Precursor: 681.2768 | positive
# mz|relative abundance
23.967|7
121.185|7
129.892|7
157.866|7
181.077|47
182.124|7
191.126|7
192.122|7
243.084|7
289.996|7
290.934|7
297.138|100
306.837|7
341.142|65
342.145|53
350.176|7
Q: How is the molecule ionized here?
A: [2M+H]+
Q: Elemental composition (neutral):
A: C18H17FN4O2
Q: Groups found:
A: amide; aniline nitrogen; benzene ring; aryl fluoride
Q: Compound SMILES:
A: CC(=O)Nc1ccc(F)c(NCc2nnc(Cc3ccccc3)o2)c1
Q: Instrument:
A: Bruker timsTOF Pro 2
Q: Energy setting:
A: 40 eV
Q: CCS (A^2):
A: 233.3
